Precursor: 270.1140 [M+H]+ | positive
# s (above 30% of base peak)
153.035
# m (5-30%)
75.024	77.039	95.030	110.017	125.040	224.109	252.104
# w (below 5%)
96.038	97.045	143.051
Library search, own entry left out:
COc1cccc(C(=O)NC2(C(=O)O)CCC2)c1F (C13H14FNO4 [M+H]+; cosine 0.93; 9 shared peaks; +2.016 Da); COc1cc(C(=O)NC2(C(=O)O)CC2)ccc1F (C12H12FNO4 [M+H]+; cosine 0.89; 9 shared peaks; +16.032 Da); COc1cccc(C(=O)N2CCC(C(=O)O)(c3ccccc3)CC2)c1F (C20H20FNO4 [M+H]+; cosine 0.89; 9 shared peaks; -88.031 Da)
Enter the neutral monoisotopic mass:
269.1063
Which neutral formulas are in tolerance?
C13H16FNO4 (+1.4 ppm), C9H15N7OS (+3.1 ppm), C14H12FN5 (-3.5 ppm); 19 CHNOPSFCl formulas within 10 ppm
Formula:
C13H16FNO4
Assign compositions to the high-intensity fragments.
252.104 C13H15FNO3+, 224.109 C12H15FNO2+, 153.035 C8H6FO2+, 125.040 C7H6FO+, 95.030 C6H4F+
Give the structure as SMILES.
COc1cc(C(=O)NCC(C)(C)C(=O)O)ccc1F
Instrument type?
Bruker timsTOF Pro 2
CE:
stepped 20/40/60 eV
Collision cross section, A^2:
229.6
